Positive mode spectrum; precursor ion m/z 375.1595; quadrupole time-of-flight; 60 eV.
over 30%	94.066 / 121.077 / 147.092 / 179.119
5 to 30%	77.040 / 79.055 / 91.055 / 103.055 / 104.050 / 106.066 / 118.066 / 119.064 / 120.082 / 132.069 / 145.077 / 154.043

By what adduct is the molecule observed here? [M+H]+. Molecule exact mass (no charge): 374.1510. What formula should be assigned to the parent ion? C19H24ClN4O2+. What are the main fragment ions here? 147.092 C9H11N2+, 121.077 C7H9N2+, 120.082 C8H10N+. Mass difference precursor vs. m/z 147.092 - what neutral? C10H13ClN2O2. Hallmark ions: 91.055 = benzyl/tropylium, 77.040 = phenyl. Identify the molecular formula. C19H23ClN4O2. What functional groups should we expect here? methoxy, urea, benzene ring, pyrazole, aryl chloride. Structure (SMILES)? c1c2c(nn1CCOC)C(NC(=O)N1Cc3cccc(Cl)c3C1)CCC2. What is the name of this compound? 4-chloro-N-[2-(2-methoxyethyl)-4,5,6,7-tetrahydro-2H-indazol-7-yl]-2,3-dihydro-1H-isoindole-2-carboxamide.
